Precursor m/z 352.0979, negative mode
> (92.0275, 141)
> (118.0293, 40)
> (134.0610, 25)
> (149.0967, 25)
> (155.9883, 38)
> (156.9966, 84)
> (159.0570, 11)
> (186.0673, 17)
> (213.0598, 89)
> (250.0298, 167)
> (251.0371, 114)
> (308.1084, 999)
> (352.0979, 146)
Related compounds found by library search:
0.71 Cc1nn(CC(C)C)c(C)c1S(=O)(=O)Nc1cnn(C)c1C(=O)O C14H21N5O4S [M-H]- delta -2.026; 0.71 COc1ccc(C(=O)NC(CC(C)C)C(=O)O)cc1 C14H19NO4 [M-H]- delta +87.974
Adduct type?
[M-H]-
Write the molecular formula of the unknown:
C15H19N3O5S
Assigned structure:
c1nn(C)c(C(=O)O)c1NS(=O)(=O)c1cccc(OC(C)CC)c1
Which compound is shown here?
4-[3-(butan-2-yloxy)benzenesulfonamido]-1-methyl-1H-pyrazole-5-carboxylic acid
Instrument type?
Bruker timsTOF Pro 2
Collision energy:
20/40/60 eV combined
CCS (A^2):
173.2
